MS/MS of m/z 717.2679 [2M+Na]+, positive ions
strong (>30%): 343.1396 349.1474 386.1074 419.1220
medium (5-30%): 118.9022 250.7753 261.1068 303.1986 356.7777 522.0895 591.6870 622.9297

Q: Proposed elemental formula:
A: C18H22ClN3O2
Q: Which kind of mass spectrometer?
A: Bruker timsTOF Pro 2
Q: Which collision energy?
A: 40 eV
Q: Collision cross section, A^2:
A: 257.5
